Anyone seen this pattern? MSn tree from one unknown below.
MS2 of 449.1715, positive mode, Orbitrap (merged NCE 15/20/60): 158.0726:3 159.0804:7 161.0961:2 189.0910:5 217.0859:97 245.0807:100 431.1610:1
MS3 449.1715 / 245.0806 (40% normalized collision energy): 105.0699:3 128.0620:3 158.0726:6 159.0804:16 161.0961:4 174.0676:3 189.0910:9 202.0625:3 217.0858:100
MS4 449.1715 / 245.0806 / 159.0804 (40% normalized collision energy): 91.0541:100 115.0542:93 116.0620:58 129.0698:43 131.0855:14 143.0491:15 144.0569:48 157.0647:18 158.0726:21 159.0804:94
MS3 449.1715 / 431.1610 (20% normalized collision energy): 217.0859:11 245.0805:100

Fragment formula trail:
C25H25N2O6+, minus C11H12N2O2 gives C14H13O4+, minus C3H2O3 gives C11H11O+
C25H25N2O6+, minus H2O gives C25H23N2O5+
Ion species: [M+H]+
Formula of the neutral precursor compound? C25H24N2O6
So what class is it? Organic acids and derivatives > Carboxylic acids and derivatives
What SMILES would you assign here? COc1cc(C)cc2oc(=O)c(CC(=O)NC(Cc3c[nH]c4ccccc34)C(=O)O)c(C)c12
So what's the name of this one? EiM07-29535
